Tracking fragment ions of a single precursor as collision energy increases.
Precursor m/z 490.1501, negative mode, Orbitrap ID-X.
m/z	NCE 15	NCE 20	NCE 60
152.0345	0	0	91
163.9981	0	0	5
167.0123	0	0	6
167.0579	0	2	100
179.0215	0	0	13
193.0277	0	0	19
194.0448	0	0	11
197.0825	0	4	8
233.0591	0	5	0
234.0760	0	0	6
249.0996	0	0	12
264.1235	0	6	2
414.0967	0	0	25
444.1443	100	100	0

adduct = [M+HCOO]-
fragments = 444.1443 C21H23ClN5O4-, 414.0967 C19H17ClN5O4-
formula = C21H24ClN5O4
name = 1-{6-CHLORO-[1,2,4]TRIAZOLO[4,3-A]PYRIDIN-3-YL}-N-(3,4,5-TRIMETHOXYPHENYL)PIPERIDINE-3-CARBOXAMIDE
smiles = COc1cc(NC(=O)C2CCCN(c3nnc4ccc(Cl)cn34)C2)cc(OC)c1OC
